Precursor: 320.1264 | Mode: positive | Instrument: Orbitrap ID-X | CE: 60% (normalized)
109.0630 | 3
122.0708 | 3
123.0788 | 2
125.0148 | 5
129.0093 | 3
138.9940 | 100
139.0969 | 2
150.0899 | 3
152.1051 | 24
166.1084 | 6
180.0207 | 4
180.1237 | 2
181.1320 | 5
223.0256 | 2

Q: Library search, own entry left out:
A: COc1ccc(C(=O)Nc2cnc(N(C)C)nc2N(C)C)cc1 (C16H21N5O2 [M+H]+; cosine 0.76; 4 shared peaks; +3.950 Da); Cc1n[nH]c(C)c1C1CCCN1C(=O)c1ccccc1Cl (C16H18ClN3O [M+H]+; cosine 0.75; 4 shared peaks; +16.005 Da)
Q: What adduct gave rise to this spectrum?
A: [M+H]+
Q: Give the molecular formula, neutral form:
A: C15H18ClN5O
Q: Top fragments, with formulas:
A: 181.1320 C8H15N5+, 166.1084 C7H12N5+, 152.1051 C7H12N4+, 138.9940 C7H4ClO+, 125.0148 C7H6Cl+
Q: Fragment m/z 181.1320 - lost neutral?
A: C7H4ClO
Q: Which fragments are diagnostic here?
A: 125.0148 = chlorobenzyl
Q: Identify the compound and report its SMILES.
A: CN(C)c1ncc(NC(=O)c2ccccc2Cl)c(N(C)C)n1
